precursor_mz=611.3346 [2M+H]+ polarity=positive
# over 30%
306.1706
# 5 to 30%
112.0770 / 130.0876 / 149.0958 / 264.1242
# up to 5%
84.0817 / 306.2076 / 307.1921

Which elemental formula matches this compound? C17H23NO4
Peak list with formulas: 306.1706 C17H24NO4+; 264.1242 C14H18NO4+; 130.0876 C6H12NO2+
Known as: 1-{2-[3-(propan-2-yloxy)phenyl]acetyl}piperidine-4-carboxylic acid
Structure, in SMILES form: CC(C)Oc1cccc(CC(=O)N2CCC(C(=O)O)CC2)c1
Instrument: Bruker timsTOF Pro 2
Energy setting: 20/40/60 eV combined
Collision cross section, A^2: 246.5
